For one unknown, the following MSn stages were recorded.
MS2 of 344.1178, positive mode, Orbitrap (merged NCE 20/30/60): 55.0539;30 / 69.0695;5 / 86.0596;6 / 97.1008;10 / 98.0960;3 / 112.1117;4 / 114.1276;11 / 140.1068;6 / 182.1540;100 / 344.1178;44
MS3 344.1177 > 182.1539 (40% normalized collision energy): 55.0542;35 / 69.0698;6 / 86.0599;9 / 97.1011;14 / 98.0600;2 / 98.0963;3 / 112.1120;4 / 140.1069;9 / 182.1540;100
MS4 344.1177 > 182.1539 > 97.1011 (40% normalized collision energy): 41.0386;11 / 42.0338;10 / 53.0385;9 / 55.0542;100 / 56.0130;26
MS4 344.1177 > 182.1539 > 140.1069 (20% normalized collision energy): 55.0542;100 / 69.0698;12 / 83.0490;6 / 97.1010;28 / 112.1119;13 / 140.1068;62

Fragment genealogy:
C17H24Cl2NO2+ -(C6H4Cl2O)-> C11H20NO+ -(C4H7NO)-> C7H13+
C17H24Cl2NO2+ -(C6H4Cl2O)-> C11H20NO+ -(C3H6)-> C8H14NO+
{"adduct": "[M+H]+", "formula": "C17H23Cl2NO2", "smiles": "CC1CC(C)CN(C(=O)CCCOc2ccc(Cl)cc2Cl)C1", "name": "4-(2,4-dichlorophenoxy)-1-(3,5-dimethylpiperidin-1-yl)butan-1-one"}
